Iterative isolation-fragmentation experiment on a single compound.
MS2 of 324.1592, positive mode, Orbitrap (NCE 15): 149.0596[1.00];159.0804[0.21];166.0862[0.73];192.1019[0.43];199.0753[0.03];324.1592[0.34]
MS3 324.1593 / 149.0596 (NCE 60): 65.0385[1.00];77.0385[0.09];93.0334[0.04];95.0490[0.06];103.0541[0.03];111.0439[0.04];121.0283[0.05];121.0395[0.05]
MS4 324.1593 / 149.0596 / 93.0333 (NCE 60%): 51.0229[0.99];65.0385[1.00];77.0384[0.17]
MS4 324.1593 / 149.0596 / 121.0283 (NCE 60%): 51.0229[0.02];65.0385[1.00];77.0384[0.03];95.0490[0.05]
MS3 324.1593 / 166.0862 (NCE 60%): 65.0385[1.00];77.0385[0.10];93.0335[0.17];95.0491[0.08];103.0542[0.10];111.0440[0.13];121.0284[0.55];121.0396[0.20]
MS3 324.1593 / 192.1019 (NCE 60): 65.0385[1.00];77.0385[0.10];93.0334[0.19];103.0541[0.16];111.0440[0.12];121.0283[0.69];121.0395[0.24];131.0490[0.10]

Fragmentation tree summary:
C20H22NO3+, minus C11H13NO gives C9H9O2+, minus C3H4O gives C6H5O+
C20H22NO3+, minus C11H13NO gives C9H9O2+, minus C2H4 gives C7H5O2+
C20H22NO3+, minus C11H10O gives C9H12NO2+
C20H22NO3+, minus C9H8O gives C11H14NO2+
adduct: [M+H]+
formula: C20H21NO3
smiles: c1ccc2cc(CC(C)NC(=O)c3ccccc3OCC)oc2c1
